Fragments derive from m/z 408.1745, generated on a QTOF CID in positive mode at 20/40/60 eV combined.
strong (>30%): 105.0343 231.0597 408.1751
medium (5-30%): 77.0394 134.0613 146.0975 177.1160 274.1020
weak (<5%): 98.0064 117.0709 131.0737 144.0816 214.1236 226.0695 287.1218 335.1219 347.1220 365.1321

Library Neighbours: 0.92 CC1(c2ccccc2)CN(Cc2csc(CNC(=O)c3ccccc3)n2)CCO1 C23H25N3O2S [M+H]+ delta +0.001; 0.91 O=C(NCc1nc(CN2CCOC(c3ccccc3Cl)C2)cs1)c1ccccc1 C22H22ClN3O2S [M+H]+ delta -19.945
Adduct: [M+H]+
Formula: C23H25N3O2S
Name: N-[(4-{[2-(2-methylphenyl)morpholin-4-yl]methyl}-1,3-thiazol-2-yl)methyl]benzamide
Smiles: Cc1ccccc1C1CN(Cc2csc(CNC(=O)c3ccccc3)n2)CCO1
